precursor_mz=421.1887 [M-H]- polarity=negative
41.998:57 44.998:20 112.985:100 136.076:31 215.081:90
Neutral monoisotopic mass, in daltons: 422.1954
Formulas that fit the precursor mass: C22H34Cl2F2O (+1.2 ppm), C23H26N4O4 (+1.4 ppm), C14H31N8O3PS (-4.2 ppm), C16H28F6N4S (+4.9 ppm); 65 CHNOPSFCl formulas within 5 ppm
Molecular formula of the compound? C23H26N4O4
Annotated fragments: 136.076 C8H10NO-; 41.998 CNO-
How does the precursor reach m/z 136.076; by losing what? C15H15N3O3
Which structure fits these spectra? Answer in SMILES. CCOc1ccc(-c2ccc(=O)n(CCNC(=O)Nc3cc(C)ccc3OC)n2)cc1
Which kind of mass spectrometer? Orbitrap ID-X
Which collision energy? NCE 20%
